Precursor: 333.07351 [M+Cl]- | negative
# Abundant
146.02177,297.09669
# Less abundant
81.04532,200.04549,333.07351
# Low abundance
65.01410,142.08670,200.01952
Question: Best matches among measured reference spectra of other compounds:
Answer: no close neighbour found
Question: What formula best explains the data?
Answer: C13H13F3N4O
Question: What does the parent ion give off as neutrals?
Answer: ClH (hydrogen chloride) to 297.09669
Question: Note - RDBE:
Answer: 8
Question: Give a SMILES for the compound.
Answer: Cc1cc(C(=O)NC(C)c2ccc(C(F)(F)F)nc2)n[nH]1
Question: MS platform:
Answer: Orbitrap ID-X
Question: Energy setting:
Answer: merged NCE 15/20/60
